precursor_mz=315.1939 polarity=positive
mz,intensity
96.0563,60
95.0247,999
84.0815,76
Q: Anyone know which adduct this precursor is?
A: [M+H]+
Q: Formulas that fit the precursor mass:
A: C14H27N4O2P (-1.7 ppm), C16H22N6O (+3.5 ppm), C13H28F2N2O2S (+8.5 ppm), C18H31ClS (+9.9 ppm); 22 CHNOPSFCl formulas within 10 ppm
Q: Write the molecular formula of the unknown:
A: C16H22N6O
Q: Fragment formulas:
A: 96.0563 C4H6N3+, 95.0247 C4H3N2O+, 84.0815 C5H10N+
Q: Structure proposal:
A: CC(C)n1nccc1C(=O)N1CCC(Nc2cccnn2)CC1
Q: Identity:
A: N-{1-[1-(propan-2-yl)-1H-pyrazole-5-carbonyl]piperidin-4-yl}pyridazin-3-amine
Q: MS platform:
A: Bruker timsTOF Pro 2
Q: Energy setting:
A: 60 eV
Q: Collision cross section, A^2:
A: 174.8
